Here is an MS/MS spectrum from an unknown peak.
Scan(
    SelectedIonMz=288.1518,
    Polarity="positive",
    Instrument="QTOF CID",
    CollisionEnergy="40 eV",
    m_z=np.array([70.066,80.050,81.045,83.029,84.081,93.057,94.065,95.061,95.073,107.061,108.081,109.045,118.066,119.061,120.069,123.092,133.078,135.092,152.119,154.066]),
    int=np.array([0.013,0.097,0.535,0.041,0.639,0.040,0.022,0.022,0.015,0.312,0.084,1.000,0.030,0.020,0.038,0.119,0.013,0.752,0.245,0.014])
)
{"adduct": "[M+H]+", "formula": "C16H18FN3O", "smiles": "O=C(Cc1ccccc1F)N1CCCCC1c1cn[nH]c1", "name": "2-(2-fluorophenyl)-1-[2-(1H-pyrazol-4-yl)piperidin-1-yl]ethan-1-one"}
